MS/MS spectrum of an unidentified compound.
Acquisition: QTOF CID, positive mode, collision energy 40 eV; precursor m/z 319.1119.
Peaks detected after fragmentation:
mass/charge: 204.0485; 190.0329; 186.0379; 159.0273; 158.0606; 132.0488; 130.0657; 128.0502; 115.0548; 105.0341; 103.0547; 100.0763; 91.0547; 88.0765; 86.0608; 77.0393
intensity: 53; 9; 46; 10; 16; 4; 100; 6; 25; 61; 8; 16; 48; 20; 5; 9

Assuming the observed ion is [M+H]+, M is 319.1119 - 1.0073 = 318.1046 Da.
Tolerance 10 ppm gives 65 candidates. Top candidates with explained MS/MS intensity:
C16H18N2O3S +2.5 ppm, 100%
C10H19N6O2PS +5.8 ppm, 100%
C13H16F2N2O5 +6.0 ppm, 92%
Candidate C16H18N2O3S preferred (+2.5 ppm, RDBE 9); candidates such as C10H19N6O2PS achieve the same coverage only with more heteroatom kinds.
Fragment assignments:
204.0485 C11H10NOS+, loss of C5H9NO2
186.0379 C11H8NS+, loss of C5H11NO3
130.0657 C9H8N+, loss of C7H11NO3S
100.0763 C5H10NO+, loss of C11H9NO2S; methylene-morpholinium
88.0765 C4H10NO+, loss of C12H9NO2S
Bond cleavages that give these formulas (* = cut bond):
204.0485 *CSCc1cc(-c2ccccc2)on1
88.0765 *N1CCOCC1
The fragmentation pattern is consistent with n1oc(-c2ccccc2)cc1CSCC(=O)N1CCOCC1, formula C16H18N2O3S.
